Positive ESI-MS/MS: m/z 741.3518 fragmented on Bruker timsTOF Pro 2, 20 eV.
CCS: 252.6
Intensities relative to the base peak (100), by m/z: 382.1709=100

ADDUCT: [2M+Na]+
FORMULA: C20H23F2N3O
PRECURSOR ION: C40H46F4N6NaO2+
